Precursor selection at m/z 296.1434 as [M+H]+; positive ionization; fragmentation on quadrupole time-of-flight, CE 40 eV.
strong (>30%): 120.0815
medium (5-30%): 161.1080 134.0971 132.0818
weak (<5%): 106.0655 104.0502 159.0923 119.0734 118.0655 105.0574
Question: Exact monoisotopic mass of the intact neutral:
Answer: 295.1354
Question: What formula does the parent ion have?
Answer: C14H22N3O2S+
Question: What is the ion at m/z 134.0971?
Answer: C9H12N+
Question: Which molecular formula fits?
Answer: C14H21N3O2S
Question: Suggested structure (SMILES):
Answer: S(=O)(=O)(N1CCCC1)N1CCN(c2ccccc2)CC1
Question: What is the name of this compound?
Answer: 1-phenyl-4-(pyrrolidine-1-sulfonyl)piperazine
